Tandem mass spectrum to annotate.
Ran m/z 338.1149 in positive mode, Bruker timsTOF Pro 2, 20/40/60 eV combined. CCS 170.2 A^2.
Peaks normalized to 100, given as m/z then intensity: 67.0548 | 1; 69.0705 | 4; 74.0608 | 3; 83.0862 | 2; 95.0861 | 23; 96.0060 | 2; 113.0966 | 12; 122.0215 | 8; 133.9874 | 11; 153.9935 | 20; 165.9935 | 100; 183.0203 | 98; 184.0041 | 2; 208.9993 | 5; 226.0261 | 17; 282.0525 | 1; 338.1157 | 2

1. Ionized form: [M+H]+
2. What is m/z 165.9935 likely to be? C5H3F3NS+
3. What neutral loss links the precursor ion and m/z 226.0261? C7H12O
4. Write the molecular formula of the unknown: C13H18F3N3O2S
5. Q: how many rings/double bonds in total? 5
6. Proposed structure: CC1(C)CC(NC(=O)NCc2nc(C(F)(F)F)cs2)CCO1
